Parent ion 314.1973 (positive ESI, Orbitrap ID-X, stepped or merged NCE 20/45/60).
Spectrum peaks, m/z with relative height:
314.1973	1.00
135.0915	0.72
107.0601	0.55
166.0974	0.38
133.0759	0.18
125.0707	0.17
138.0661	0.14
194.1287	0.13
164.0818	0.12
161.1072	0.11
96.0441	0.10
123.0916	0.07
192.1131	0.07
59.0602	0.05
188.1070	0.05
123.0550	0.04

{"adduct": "[M+H]+", "neutral_mass": "313.1903", "precursor_ion": "C17H24N5O+", "fragments": "166.0974 C8H12N3O+, 135.0915 C8H11N2+, 107.0601 C6H7N2+", "formula": "C17H23N5O", "smiles": "c1ccc(N2CCCN(c3cc(OCC)nc(C)n3)CC2)nc1"}
